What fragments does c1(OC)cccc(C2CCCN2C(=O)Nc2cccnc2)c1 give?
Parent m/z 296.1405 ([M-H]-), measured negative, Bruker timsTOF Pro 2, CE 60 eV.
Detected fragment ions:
132.045=100 <C8H6NO->
92.027=20
119.026=9 <C6H3N2O->
93.045=8 <C5H5N2->
132.083=5 <C9H10N->
107.053=3 <C7H7O->
209.069=3
CCS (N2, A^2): 174.2
